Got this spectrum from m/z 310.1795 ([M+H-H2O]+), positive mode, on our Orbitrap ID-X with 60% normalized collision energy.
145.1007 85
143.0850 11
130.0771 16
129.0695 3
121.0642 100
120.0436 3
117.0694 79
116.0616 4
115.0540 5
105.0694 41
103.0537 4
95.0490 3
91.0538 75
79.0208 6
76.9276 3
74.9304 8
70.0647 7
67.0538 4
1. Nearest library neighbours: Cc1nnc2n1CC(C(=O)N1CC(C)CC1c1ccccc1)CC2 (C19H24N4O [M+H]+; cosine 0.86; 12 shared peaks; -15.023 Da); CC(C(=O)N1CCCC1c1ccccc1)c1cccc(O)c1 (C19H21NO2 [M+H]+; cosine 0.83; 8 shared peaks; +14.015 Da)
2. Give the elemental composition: C20H25NO3
3. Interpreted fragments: 145.1007 C11H13+, 143.0850 C11H11+, 130.0771 C10H10+, 121.0642 C8H9O+, 117.0694 C9H9+, 105.0694 C8H9+, 91.0538 C7H7+, 70.0647 C4H8N+
4. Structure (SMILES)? COc1cccc(CC(=O)NCC(C)(O)CCc2ccccc2)c1
